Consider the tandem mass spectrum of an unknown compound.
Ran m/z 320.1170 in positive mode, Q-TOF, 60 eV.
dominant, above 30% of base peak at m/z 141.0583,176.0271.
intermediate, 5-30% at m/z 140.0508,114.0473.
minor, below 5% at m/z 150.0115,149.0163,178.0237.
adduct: [M+H]+
precursor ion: C16H19ClN3O2+
formula: C16H18ClN3O2
smiles: COC1CC(C(N)=O)N(Cc2ccc(Cl)c3cccnc23)C1
